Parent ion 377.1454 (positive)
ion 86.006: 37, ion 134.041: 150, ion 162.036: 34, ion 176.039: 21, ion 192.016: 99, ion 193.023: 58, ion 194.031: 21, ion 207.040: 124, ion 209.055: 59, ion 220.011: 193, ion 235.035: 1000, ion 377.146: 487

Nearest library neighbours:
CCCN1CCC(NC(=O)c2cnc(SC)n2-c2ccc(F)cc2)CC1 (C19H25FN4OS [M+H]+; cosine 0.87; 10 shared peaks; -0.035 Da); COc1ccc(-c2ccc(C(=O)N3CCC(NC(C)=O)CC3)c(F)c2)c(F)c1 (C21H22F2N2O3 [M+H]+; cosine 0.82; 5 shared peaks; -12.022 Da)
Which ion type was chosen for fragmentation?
[M+H]+
What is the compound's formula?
C18H21FN4O2S
2D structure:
C(=O)(NC1CCN(C(C)=O)CC1)c1cnc(SC)n1-c1ccc(F)cc1
Substance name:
N-(1-acetylpiperidin-4-yl)-1-(4-fluorophenyl)-2-(methylsulfanyl)-1H-imidazole-5-carboxamide
Instrument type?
Bruker timsTOF Pro 2
Which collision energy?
20/40/60 eV combined
CCS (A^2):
187.0
